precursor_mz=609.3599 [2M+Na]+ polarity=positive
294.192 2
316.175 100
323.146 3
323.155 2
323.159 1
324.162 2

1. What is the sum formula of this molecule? C14H23N5O2
2. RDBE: 6
3. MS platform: Bruker timsTOF Pro 2
4. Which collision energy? 20 eV
5. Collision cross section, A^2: 241.4
